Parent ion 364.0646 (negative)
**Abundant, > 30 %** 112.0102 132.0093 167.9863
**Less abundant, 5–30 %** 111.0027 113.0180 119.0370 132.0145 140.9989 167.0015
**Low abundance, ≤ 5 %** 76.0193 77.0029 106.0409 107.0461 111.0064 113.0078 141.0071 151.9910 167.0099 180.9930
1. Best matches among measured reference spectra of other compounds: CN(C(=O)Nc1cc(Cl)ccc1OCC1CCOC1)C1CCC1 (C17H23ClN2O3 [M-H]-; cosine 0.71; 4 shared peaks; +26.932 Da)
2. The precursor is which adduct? [M-H]-
3. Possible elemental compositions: C14H14F3NO7 (-1.0 ppm), C15H16ClN5O2S (+1.5 ppm), C10H16ClF4N5OS (+5.1 ppm), C11H20N5O3PS2 (-7.2 ppm), C18H12FN5OS (-7.6 ppm); 124 CHNOPSFCl formulas within 10 ppm
4. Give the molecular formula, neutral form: C15H16ClN5O2S
5. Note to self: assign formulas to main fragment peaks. 167.9863 C7H3ClNO2-, 132.0093 C7H2NO2-
6. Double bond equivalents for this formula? 10
7. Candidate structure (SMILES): COc1ccc(Cl)cc1NC(=O)CN(C)c1nn2cc(C)nc2s1
8. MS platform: Bruker timsTOF Pro 2
9. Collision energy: 60 eV
10. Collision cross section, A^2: 186.4
